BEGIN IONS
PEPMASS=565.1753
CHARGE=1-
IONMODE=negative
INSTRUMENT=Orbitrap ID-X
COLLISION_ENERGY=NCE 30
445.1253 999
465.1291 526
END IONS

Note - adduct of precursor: [M-H]-. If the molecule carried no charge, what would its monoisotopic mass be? 566.1824. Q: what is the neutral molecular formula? C27H25F3N8OS. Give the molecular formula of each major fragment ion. 445.1253 C23H18FN6OS-. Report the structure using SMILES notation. N#Cc1cc2cc(CN3CCC(Nc4ncnc5sc(CC(F)(F)F)cc45)CC3)c(O)cc2n1Cc1cn[nH]c1.
